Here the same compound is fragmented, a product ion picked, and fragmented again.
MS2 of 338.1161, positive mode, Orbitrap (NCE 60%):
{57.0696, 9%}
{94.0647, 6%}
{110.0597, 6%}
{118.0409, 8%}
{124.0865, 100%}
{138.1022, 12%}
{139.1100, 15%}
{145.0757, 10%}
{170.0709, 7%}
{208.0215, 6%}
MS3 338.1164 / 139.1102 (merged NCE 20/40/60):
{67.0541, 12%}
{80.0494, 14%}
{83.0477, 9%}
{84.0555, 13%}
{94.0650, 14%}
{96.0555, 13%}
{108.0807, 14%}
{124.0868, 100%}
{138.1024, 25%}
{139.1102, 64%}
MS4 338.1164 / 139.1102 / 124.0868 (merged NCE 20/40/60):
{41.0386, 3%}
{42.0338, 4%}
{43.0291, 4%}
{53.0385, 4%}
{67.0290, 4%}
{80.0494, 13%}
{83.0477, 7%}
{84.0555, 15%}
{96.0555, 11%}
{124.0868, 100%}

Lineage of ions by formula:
C15H20N3O4S+, minus C8H7O4S gives C7H13N3+, minus CH3 gives C6H10N3+
ADDUCT: [M+H]+
FORMULA: C15H19N3O4S
NAME: 5-[(3-tert-butyl-1H-pyrazol-5-yl)sulfamoyl]-2-methylbenzoic acid
SMILES: Cc1ccc(S(=O)(=O)Nc2cc(C(C)(C)C)[nH]n2)cc1C(=O)O
